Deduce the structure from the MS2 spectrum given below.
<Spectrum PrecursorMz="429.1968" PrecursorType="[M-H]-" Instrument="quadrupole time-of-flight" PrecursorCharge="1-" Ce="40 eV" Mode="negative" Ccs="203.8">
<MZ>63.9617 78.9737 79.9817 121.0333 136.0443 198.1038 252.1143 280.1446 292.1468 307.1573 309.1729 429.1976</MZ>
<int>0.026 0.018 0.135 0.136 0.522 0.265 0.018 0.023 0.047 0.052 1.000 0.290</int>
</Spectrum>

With [M-H]- as the ion type, we get M = 429.1968 + 1.0073 = 430.2041.
Entry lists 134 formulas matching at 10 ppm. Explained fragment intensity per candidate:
C22H30N4O3S +0.5 ppm, 100%
C21H32ClFN2O4 +1.4 ppm, 99%
C22H28ClFN6 -1.7 ppm, 99%
Explained-intensity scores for C22H30N4O3S and C22H28ClFN6 are indistinguishable; the molecular formula is C22H30N4O3S (+0.5 ppm, RDBE 10).
Main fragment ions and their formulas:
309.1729 C18H21N4O-, loss of C4H8O2S
307.1573 C18H19N4O-, loss of C4H10O2S
292.1468 C18H18N3O-, loss of C4H11NO2S
198.1038 C12H12N3-, loss of C10H17NO3S
136.0443 C4H10NO2S-, loss of C18H19N3O
121.0333 C4H9O2S-, loss of C18H20N4O
79.9817 H2NO2S-, loss of C22H27N3O
The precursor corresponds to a C22H30N4O3S species with structure c1ccccc1-n1nc2c(c1NC(=O)C1CCN(S(=O)(=O)CCCC)CC1)CCC2.
